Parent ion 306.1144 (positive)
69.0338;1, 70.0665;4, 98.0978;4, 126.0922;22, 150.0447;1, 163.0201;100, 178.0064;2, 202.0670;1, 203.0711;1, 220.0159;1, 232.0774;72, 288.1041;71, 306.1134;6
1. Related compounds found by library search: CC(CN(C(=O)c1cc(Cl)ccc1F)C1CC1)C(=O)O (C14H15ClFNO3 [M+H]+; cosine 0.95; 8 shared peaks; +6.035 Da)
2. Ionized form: [M+H]+
3. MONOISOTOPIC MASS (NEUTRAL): 305.1063
4. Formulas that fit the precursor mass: C13H17F2NO5 (-1.2 ppm), C7H18F2N5O4P (+2.2 ppm), C16H16FNO4 (+2.6 ppm), C16H19NO3S (-4.7 ppm), C9H19N7OS2 (-7.0 ppm); 42 CHNOPSFCl formulas within 10 ppm
5. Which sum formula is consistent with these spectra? C16H16FNO4
6. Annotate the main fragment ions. 288.1041 C16H15FNO3+; 232.0774 C13H11FNO2+; 163.0201 C9H4FO2+
7. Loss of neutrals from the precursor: H2O (water) to 288.1041
8. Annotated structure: CC(CN(C(=O)c1cc2cc(F)ccc2o1)C1CC1)C(=O)O
9. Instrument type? Bruker timsTOF Pro 2
10. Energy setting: 20 eV
11. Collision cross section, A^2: 166.9
